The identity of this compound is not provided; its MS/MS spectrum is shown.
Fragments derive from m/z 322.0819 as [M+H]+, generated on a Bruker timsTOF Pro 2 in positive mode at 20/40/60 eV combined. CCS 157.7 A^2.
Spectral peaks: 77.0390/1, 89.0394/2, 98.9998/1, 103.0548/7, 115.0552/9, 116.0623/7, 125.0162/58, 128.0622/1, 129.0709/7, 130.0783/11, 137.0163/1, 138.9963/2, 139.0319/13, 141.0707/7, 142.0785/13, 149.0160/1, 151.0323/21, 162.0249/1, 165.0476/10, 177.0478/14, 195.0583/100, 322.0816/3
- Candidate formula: C14H15ClF3NO2
- SMILES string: O=C(NCC(F)(F)F)C1(c2ccccc2Cl)CCOCC1
